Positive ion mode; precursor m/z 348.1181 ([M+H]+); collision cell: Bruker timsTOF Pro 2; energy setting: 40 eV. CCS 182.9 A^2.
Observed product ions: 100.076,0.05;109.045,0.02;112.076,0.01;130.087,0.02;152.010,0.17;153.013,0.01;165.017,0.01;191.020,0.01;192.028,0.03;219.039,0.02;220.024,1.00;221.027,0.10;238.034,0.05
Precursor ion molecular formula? C17H19FN3O2S+. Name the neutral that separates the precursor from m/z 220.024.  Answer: C6H12N2O. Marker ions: 109.045 = fluorobenzyl. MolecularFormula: C17H18FN3O2S. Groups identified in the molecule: amide; benzene ring; thiazole; aryl fluoride. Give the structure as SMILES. C(=O)(c1csc(Cc2cccc(F)c2)n1)N1CC(C(=O)NCC)C1.
